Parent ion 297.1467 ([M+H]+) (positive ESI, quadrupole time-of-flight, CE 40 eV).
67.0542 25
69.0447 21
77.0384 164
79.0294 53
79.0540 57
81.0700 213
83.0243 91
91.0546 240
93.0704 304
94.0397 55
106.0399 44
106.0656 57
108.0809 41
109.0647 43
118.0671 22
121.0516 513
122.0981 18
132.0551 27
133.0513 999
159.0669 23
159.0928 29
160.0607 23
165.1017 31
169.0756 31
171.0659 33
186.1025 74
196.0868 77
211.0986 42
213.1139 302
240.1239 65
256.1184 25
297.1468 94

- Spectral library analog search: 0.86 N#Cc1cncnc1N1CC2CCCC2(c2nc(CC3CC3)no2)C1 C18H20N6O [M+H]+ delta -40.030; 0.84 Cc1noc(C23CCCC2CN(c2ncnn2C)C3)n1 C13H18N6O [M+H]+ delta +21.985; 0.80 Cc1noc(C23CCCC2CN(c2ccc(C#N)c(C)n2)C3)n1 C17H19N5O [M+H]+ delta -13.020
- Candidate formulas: C13H21N4O2P (-2.7 ppm), C15H16N6O (+2.9 ppm), C17H22F2S (-5.4 ppm); 31 CHNOPSFCl formulas within 10 ppm
- Elemental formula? C15H16N6O
- Parent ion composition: C15H17N6O+
- Annotated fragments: 213.1139 C12H13N4+, 196.0868 C12H10N3+, 133.0513 C6H5N4+, 121.0516 C5H5N4+, 93.0704 C7H9+, 91.0546 C7H7+, 83.0243 C3H3N2O+, 81.0700 C6H9+
- Fragment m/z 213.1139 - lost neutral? C3H4N2O
- Canonical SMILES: Cc1noc(C23CCCC2CN(c2ncncc2C#N)C3)n1
